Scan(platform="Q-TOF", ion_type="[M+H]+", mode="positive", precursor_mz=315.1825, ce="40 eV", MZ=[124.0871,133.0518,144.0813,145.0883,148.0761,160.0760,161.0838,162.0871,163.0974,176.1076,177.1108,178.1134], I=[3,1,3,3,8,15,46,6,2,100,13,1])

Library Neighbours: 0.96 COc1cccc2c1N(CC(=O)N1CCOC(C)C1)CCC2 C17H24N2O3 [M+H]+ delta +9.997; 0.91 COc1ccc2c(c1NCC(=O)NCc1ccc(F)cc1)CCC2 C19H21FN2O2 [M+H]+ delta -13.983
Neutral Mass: 314.1743
Formula: C17H22N4O2
Smiles: COc1cccc2c1N(CC(=O)Nc1cc(C)nn1C)CCC2
